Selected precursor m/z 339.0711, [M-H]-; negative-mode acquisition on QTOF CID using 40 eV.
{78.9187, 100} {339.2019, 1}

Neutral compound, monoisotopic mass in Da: 340.0786. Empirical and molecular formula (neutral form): C15H21BrN2O2. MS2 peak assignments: 78.9187 Br-. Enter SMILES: CC(c1ccc(Br)cc1)N1CCN(CCC(=O)O)CC1. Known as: 3-{4-[1-(4-bromophenyl)ethyl]piperazin-1-yl}propanoic acid.
